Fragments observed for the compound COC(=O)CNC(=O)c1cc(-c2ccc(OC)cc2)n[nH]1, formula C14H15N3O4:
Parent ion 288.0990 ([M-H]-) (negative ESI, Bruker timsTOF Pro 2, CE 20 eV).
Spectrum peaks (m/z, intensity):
{"moz": [256.073, 288.099, 228.078, 273.076, 212.083, 173.072, 197.060, 213.055, 241.050, 114.019, 158.048, 98.996], "relInt": [100, 44, 34, 24, 19, 14, 13, 7, 5, 4, 4, 3], "label": ["C13H10N3O3-", "C14H14N3O4-", "C12H10N3O2-", "C13H11N3O4-", "C12H10N3O-", "C10H9N2O-", "", "", "", "C4H4NO3-", "", "C3HNO3-"]}
Ion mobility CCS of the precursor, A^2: 175.0
